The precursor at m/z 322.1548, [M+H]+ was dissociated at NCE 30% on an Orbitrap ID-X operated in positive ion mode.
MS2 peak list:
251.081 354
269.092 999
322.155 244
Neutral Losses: C4H9N (pyrrolidine) to 251.081
Formula: C19H19N3O2
Name: 1-[3-(4-METHOXYPHENYL)IMIDAZO[1,2-A]PYRIDINE-2-CARBONYL]PYRROLIDINE
Smiles: C1CCN(C(=O)c2nc3ccccn3c2-c2ccc(OC)cc2)C1
